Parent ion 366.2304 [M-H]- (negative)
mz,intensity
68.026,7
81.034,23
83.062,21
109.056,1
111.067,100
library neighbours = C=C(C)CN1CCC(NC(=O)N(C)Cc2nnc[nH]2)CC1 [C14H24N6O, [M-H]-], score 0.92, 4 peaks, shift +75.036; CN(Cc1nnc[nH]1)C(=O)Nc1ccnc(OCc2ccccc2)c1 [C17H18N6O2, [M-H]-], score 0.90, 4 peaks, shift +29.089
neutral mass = 367.2372
candidate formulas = C13H31ClFN9 (+0.5 ppm), C21H29N5O (+1.3 ppm), C19H34N3O2P (-3.2 ppm), C16H35FN3O3P (-6.3 ppm), C21H34FNOS (+8.6 ppm); 23 CHNOPSFCl formulas within 10 ppm
formula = C21H29N5O
fragments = 111.067 C4H7N4-; 83.062 C4H7N2-; 68.026 C2H2N3-
smiles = CC(C)n1cnnc1CN(C)C(=O)NC1C2CCC1Cc1ccccc1C2
instrument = Bruker timsTOF Pro 2
collision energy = 60 eV
ccs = 192.4
